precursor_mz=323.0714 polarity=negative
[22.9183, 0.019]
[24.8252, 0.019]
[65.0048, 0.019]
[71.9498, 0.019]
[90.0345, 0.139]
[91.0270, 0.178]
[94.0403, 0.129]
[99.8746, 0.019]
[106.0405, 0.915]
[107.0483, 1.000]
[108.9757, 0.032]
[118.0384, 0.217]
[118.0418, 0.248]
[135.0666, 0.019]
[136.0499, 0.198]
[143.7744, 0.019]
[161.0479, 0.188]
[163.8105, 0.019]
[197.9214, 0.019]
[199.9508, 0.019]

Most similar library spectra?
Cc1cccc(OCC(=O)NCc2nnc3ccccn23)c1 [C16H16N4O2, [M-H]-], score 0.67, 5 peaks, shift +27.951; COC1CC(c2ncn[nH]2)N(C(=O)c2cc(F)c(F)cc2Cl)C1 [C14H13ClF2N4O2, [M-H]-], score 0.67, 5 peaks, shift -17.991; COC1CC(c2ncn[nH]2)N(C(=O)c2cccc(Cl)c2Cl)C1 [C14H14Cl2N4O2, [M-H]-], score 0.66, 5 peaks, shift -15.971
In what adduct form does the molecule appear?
[M-H]-
Formulas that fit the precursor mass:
C14H14ClFN4O2 (-0.8 ppm), C15H9FN6O2 (+4.9 ppm), C12H13FN6O2S (-5.5 ppm); 87 CHNOPSFCl formulas within 10 ppm
Neutral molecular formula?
C14H14ClFN4O2
What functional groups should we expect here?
amide; methoxy; benzene ring; pyrrolidine; aryl fluoride; aryl chloride
Suggested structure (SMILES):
COC1CC(c2ncn[nH]2)N(C(=O)c2cccc(F)c2Cl)C1
Which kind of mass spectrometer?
Bruker timsTOF Pro 2
Collision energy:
60 eV
Collision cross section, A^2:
177.5
